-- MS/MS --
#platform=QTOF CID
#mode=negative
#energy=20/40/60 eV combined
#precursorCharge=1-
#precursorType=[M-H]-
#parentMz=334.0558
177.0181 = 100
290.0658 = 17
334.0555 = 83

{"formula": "C16H14FNO4S", "neutral_losses": "CO2 (carbon dioxide) to 290.0658", "smiles": "O=C(c1ccc(-c2ccc(F)cc2)s1)N1CCOC(C(=O)O)C1", "name": "4-[5-(4-fluorophenyl)thiophene-2-carbonyl]morpholine-2-carboxylic acid"}
